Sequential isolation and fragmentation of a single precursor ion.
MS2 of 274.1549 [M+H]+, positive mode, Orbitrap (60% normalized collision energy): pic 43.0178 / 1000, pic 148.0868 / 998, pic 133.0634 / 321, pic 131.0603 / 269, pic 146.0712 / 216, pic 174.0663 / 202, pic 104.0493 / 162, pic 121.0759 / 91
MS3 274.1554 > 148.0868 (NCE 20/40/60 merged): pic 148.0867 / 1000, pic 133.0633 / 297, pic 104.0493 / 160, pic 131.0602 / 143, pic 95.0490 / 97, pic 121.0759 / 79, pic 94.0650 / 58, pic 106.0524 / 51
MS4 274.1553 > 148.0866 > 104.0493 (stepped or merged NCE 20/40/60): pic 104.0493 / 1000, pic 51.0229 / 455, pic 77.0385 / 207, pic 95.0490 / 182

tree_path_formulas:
C15H20N3O2+ -(C7H10O2)-> C8H10N3+ -(CH4N2)-> C7H6N+
Question: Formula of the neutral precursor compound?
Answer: C15H19N3O2
Question: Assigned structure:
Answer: c1c(NC(=O)C2OC(C)CC2C)cc2[nH]ncc2c1C
Question: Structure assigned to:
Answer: 3,5-dimethyl-N-(4-methyl-1H-indazol-6-yl)oxolane-2-carboxamide
